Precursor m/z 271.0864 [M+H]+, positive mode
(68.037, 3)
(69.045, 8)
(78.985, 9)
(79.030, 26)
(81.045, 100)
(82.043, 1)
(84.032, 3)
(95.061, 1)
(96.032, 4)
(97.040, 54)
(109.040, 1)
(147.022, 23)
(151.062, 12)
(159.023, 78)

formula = C10H14N4O3S
smiles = CC(C)c1noc(Cn2ccnc2S(C)(=O)=O)n1
instrument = Bruker timsTOF Pro 2
collision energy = 40 eV
ccs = 160.4
